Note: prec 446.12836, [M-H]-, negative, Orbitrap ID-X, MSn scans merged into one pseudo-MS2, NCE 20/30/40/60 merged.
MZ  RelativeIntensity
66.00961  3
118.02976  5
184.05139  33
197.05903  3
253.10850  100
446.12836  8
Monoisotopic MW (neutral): 447.1365
Which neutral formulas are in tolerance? C18H27ClF4NO3P (+0.7 ppm), C23H21N5O3S (-2.0 ppm), C16H26F4N3O3PS (-2.7 ppm), C12H24Cl2F5N7O (+3.8 ppm), C23H19ClFN7 (-4.1 ppm); 120 CHNOPSFCl formulas within 5 ppm
Give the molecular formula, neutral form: C23H21N5O3S
Annotate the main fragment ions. 253.10850 C14H13N4O-; 184.05139 C10H6N3O-; 118.02976 C7H4NO-
Can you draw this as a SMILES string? S=C(NCc1ccc2c(c1)OCO2)N1CCN(c2ncnc3c2oc2ccccc23)CC1
Structure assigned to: Amuvatinib
